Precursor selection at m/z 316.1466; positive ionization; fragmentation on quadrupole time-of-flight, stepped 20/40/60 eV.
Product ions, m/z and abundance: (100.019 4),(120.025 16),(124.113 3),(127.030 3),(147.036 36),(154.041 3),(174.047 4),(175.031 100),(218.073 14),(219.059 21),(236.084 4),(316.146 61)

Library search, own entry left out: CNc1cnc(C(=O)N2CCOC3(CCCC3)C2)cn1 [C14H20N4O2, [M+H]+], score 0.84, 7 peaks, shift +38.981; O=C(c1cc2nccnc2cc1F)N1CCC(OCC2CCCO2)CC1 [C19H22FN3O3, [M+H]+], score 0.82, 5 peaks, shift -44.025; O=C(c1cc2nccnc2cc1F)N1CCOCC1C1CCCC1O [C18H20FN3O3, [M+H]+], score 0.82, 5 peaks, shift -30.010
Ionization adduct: [M+H]+
Calculate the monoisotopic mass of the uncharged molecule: 315.1383
What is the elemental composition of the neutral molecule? C17H18FN3O2
What's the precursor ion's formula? C17H19FN3O2+
rdbe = 10
Substance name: 4-(7-fluoroquinoxaline-6-carbonyl)-octahydro-2H-1,4-benzoxazine
Proposed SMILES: O=C(c1cc2nccnc2cc1F)N1CCOC2CCCCC21
